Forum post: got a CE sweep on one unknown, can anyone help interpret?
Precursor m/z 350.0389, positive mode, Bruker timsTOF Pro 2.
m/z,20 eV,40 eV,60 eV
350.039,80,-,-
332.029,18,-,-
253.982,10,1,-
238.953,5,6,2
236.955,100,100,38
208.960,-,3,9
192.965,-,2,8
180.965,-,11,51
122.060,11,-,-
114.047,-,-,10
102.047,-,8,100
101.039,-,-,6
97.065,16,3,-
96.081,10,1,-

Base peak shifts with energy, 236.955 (C10H6BrO2+) first, then 102.047 (C8H6+) at the top of the ramp.
1. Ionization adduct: [M+H]+
2. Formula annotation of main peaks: 332.029 C16H15BrNO2+; 253.982 C10H9BrNO2+; 236.955 C10H6BrO2+; 180.965 C8H6Br+; 122.060 C7H8NO+; 102.047 C8H6+; 97.065 C6H9O+
3. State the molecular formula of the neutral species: C16H16BrNO3
4. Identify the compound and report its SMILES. C=CC1OCCC1NC(=O)c1oc2ccc(Br)cc2c1C
5. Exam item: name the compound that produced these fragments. rac-5-bromo-N-[(2R,3S)-2-ethenyloxolan-3-yl]-3-methyl-1-benzofuran-2-carboxamide
